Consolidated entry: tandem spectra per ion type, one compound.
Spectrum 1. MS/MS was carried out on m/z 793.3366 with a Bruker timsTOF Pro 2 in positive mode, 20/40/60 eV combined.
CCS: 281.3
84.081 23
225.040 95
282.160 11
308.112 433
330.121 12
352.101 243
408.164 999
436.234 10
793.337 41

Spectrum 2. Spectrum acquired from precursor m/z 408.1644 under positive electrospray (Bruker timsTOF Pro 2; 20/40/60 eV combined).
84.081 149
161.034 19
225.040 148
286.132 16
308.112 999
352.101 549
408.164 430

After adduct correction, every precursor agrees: 385.1737 from 793.3366 as [2M+Na]+; 385.1752 from 408.1644 as [M+Na]+.
Question: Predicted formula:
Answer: C19H23N5O4
Question: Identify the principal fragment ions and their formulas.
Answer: from the [M+Na]+ precursor, 352.101 C15H15N5NaO4+; 308.112 C14H15N5NaO2+; 225.040 C11H5N4O2+; 84.081 C5H10N+
Question: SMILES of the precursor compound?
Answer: C1CCCC1(NC(=O)OC(C)(C)C)c1noc(-c2cccc3[nH]c(=O)[nH]c23)n1
